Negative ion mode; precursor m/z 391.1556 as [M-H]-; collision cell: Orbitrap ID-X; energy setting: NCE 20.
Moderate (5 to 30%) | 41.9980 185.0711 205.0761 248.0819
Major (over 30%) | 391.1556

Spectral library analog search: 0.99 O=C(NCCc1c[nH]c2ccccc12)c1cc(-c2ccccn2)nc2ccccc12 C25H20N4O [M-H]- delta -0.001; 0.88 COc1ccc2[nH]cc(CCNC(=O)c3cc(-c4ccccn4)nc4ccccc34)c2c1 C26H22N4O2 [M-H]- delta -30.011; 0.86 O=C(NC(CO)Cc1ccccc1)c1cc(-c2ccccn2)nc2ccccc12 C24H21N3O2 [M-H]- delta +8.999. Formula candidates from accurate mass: C25H20N4O (-2.1 ppm), C11H25N10O2PS (+2.2 ppm), C11H27Cl2FN8O2 (+2.7 ppm), C17H27ClF2N4S (+4.0 ppm); 59 CHNOPSFCl formulas within 5 ppm. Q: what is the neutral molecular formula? C25H20N4O. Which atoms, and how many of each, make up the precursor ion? C25H19N4O-. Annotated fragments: 248.0819 C15H10N3O-; 205.0761 C14H9N2-; 185.0711 C11H9N2O-; 41.9980 CNO-. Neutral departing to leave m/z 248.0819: C10H9N. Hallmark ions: 41.9980 = cyanate. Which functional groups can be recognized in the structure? amide, benzene ring, pyridine, indole. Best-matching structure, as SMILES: O=C(NCCc1c[nH]c2ccccc12)c1cc(-c2cccnc2)nc2ccccc12.
